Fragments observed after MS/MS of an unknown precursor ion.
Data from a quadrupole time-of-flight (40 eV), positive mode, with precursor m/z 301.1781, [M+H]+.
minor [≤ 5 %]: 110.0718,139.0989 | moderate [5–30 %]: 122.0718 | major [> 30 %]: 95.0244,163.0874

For [M+H]+ the neutral molecule weighs 301.1781 - 1.0073 = 300.1708.
For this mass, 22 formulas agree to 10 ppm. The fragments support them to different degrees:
C12H21FN6O2 -0.6 ppm, 100%
C7H22ClFN10 +2.3 ppm, 89%
C13H25N4O2P -2.3 ppm, 100%
C15H20N6O +3.2 ppm, 100%
C12H24N6OS -8.0 ppm, 100%
Coverage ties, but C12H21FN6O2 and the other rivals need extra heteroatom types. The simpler C15H20N6O is right (+3.2 ppm; RDBE 9).
Diagnostic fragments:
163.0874 C9H11N2O+, loss of C6H10N4
122.0718 C6H8N3+, loss of C9H13N3O
95.0244 C4H3N2O+, loss of C11H18N4
Identified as 1-cyclopentyl-N-[(4-cyclopropyl-4H-1,2,4-triazol-3-yl)methyl]-1H-pyrazole-3-carboxamide (C15H20N6O); SMILES: O=C(NCc1nncn1C1CC1)c1ccn(C2CCCC2)n1
